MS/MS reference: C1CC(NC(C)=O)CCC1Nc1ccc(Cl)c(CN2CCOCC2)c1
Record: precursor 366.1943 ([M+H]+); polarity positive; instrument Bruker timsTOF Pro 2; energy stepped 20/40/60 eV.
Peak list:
79.055 6
96.081 79
138.092 14
140.027 4
143.074 4
144.081 5
178.042 14
184.113 4
185.120 3
220.089 19
279.126 12
366.195 100
